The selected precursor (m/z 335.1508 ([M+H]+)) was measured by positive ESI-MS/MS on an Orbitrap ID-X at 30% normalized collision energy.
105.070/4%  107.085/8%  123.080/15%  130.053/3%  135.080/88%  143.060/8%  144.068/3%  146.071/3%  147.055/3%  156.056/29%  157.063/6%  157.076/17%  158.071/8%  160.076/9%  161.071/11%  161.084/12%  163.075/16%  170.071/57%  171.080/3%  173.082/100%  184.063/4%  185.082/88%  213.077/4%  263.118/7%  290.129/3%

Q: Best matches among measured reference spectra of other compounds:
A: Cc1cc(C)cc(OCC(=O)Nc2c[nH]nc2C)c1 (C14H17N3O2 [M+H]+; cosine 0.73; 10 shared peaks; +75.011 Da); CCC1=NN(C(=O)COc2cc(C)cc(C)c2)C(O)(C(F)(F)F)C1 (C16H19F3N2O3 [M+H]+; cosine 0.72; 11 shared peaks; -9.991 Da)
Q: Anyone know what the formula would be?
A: C19H18N4O2
Q: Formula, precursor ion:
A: C19H19N4O2+
Q: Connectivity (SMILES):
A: Cc1cc(C)cc(OCC(=O)NN=Cc2cnc3ccccc3n2)c1
